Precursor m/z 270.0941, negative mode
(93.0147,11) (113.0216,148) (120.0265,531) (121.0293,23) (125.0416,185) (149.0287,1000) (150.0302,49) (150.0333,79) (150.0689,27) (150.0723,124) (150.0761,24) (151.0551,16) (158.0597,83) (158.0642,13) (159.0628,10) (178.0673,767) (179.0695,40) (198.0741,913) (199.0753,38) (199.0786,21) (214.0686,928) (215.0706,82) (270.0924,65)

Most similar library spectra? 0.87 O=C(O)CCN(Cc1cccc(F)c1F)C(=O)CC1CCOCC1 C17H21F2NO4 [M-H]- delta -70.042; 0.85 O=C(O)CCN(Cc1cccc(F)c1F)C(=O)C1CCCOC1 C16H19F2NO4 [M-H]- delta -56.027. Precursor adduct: [M-H]-. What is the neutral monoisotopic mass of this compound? 271.1020. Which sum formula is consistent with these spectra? C13H15F2NO3. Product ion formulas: 214.0686 C10H10F2NO2-, 198.0741 C10H10F2NO-, 149.0287 C8H4FNO-. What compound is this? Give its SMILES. CCC(=O)N(CCC(=O)O)Cc1cccc(F)c1F. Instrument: Bruker timsTOF Pro 2. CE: 20 eV. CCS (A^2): 162.0.
